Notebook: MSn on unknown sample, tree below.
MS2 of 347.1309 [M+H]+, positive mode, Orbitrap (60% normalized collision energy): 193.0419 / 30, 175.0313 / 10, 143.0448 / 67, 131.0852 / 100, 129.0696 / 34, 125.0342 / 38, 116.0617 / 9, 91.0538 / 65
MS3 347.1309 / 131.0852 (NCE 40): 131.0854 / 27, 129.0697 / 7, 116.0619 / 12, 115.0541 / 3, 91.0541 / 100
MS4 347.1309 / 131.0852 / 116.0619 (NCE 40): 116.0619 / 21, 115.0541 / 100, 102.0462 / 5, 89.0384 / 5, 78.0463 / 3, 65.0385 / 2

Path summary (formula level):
C17H17F2N4O2+, minus C7H6F2N4O2 gives C10H11+, minus CH3 gives C9H8+
FORMULA: C17H16F2N4O2
SMILES: Cn1nc(-c2nc(C3CCCc4ccccc43)no2)cc1OC(F)F
